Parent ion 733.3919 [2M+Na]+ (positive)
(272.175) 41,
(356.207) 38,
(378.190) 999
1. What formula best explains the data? C19H25N5O2
2. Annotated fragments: 378.190 C19H25N5NaO2+; 272.175 C16H22N3O+
3. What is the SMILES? Cc1nnc(CN2CCN(C3CCCN(c4ccccc4)C3=O)CC2)o1
4. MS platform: Bruker timsTOF Pro 2
5. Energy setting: 20/40/60 eV combined
6. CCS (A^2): 253.8
